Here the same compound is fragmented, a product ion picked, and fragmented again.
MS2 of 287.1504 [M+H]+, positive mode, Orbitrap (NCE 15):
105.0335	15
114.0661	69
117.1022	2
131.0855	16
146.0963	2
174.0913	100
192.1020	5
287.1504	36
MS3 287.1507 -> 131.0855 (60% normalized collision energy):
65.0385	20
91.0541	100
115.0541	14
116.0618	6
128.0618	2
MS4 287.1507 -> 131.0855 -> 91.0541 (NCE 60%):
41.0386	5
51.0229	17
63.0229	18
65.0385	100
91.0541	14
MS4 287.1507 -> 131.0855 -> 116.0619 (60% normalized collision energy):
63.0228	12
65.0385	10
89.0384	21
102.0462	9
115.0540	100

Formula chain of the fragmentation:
C15H19N4O2+ -(C5H8N4O2)-> C10H11+ -(C3H4)-> C7H7+
C15H19N4O2+ -(C5H8N4O2)-> C10H11+ -(CH3)-> C9H8+
Q: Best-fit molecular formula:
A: C15H18N4O2
Q: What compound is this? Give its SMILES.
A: Cc1nc(CNC(=O)N2CCCC2c2ccccc2)no1
